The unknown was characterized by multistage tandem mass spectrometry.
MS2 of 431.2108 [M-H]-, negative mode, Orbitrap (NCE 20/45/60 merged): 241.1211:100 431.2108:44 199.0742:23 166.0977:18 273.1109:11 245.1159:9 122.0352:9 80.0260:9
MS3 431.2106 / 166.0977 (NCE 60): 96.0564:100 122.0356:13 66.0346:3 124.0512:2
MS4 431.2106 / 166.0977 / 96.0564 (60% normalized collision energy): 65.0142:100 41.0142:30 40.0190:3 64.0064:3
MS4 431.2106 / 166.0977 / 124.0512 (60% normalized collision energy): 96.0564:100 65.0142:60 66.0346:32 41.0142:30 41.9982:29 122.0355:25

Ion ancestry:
C22H31N4O3S-, minus C14H19NO2S gives C8H12N3O-, minus C4H6O gives C4H6N3-
C22H31N4O3S-, minus C14H19NO2S gives C8H12N3O-, minus C3H6 gives C5H6N3O-
Formula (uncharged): C22H32N4O3S
Q: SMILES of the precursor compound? CCN(C1CCCCC1)S(=O)(=O)c1ccc(C(=O)Nc2cc(C)nn2C(C)C)cc1
